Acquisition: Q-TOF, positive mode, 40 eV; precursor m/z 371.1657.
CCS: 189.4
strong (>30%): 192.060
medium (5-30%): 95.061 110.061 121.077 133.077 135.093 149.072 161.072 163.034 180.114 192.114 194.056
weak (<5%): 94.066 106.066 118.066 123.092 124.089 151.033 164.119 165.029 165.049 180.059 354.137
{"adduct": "[M+H]+", "formula": "C18H22N6OS", "smiles": "Cc1nc(NCC2CC(=O)N(C)C2c2cnn(C)c2)c2c(C)csc2n1"}
